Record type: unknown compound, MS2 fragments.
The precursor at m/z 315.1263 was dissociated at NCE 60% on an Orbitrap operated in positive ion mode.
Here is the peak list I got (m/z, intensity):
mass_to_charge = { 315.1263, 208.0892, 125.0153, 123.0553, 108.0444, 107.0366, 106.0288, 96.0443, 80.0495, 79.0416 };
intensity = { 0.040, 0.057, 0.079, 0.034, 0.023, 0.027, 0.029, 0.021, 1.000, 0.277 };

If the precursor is [M+H]+, then M = 315.1263 - 1.0073 = 314.1190 Da.
Of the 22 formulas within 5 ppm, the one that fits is C18H19ClN2O (+1.4 ppm, RDBE 10).
Going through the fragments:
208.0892 C12H15ClN+, loss of C6H5NO
125.0153 C7H6Cl+, loss of C11H14N2O; chlorobenzyl
123.0553 C6H7N2O+, loss of C12H13Cl
80.0495 C5H6N+, loss of C13H14ClNO
79.0416 C5H5N+, loss of C13H15ClNO
Cleaved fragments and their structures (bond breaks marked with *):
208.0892 *N1CCCCC(c2ccc(Cl)cc2)C1
125.0153 *C(*)c1ccc(Cl)cc1
123.0553 *N(*)C(=O)c1ccncc1
80.0495 *c1ccncc1
Final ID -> O=C(c1ccncc1)N1CCCCC(c2ccc(Cl)cc2)C1 | C18H19ClN2O
